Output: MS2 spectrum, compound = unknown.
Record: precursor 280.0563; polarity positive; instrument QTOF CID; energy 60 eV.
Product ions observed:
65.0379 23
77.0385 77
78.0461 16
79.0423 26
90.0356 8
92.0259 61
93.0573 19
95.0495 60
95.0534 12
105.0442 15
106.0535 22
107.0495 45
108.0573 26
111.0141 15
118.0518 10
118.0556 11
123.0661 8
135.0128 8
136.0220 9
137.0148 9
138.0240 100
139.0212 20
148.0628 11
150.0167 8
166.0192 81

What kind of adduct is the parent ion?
[M+H]+
Which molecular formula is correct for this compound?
C12H13N3OS2
Structure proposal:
C=CCSc1nnc(Nc2cccc(OC)c2)s1
